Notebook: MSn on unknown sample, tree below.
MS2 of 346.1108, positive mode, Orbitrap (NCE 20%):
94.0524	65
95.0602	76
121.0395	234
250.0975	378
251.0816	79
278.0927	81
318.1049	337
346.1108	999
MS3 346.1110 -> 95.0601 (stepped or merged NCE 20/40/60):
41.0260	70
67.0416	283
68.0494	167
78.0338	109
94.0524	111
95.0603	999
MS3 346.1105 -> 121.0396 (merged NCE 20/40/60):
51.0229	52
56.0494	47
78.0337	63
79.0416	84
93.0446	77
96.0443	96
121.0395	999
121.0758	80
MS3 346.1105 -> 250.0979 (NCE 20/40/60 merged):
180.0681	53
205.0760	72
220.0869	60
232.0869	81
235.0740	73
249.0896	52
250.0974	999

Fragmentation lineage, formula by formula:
C16H14F2N5O2+ -(C11H7F2N3O2)-> C5H7N2+
C16H14F2N5O2+ -(C10H9F2N3O)-> C6H5N2O+
1. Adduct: [M+H]+
2. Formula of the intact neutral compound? C16H13F2N5O2
3. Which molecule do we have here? 1-[4-(difluoromethoxy)phenyl]-5-methyl-N-(3-pyridinyl)-1H-1,2,3-triazole-4-carboxamide
4. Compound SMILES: Cc1c(C(=O)Nc2cccnc2)nnn1-c1ccc(OC(F)F)cc1
